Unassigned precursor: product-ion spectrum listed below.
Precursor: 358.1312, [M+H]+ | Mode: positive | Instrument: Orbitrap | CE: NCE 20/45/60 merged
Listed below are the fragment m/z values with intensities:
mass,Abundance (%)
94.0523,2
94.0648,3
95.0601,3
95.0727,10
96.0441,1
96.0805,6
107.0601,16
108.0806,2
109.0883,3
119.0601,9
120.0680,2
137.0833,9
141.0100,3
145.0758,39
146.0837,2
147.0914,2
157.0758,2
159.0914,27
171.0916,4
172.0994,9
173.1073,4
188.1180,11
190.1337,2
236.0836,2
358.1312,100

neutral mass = 357.1244
precursor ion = C19H21ClN3O2+
fragments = 188.1180 C11H14N3+; 159.0914 C10H11N2+; 145.0758 C9H9N2+; 107.0601 C6H7N2+; 95.0727 C6H9N+
formula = C19H20ClN3O2
rdbe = 11
groups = amide, aniline nitrogen, benzene ring, pyridine, pyrrolidine, aryl chloride
smiles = O=C(COc1ccc(Cl)cc1)N1CCC2CN(c3ccccn3)CC21
name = 2-(4-chlorophenoxy)-1-[5-(pyridin-2-yl)-octahydropyrrolo[3,4-b]pyrrol-1-yl]ethan-1-one
